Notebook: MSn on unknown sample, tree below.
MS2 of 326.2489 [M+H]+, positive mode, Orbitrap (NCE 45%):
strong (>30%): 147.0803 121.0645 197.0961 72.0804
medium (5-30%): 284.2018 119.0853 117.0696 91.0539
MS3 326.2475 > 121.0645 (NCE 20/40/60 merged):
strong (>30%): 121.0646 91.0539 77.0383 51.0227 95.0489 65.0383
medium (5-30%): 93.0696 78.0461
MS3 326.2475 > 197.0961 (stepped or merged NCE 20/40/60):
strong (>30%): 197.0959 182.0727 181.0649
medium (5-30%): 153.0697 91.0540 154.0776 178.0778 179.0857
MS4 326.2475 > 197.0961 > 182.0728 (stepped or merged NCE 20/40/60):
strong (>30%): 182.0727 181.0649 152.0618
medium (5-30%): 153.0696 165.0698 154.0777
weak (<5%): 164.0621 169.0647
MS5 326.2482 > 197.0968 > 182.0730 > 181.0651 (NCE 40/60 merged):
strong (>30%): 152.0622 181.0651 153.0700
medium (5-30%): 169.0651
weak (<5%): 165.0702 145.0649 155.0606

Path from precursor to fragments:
C22H32NO+ -(C14H23N)-> C8H9O+
C22H32NO+ -(C8H19N)-> C14H13O+ -(CH3)-> C13H10O+ -(H)-> C13H9O+
{"formula": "C22H31NO", "class": "Benzene and substituted derivatives / Diphenylmethanes", "smiles": "Cc1ccc(O)c(C(CCN(C(C)C)C(C)C)c2ccccc2)c1", "name": "tolterodine"}
